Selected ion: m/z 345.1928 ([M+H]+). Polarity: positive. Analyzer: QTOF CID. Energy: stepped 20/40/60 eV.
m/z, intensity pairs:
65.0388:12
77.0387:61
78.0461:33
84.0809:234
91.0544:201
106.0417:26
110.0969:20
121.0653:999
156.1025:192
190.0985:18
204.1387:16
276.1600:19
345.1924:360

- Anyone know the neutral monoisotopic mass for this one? 344.1848
- Fragment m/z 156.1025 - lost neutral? C10H11N3O
- MolecularFormula: C18H24N4O3
- Which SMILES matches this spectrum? COc1cccc(COC(C)C(=O)N2CCCC(n3cncn3)C2)c1
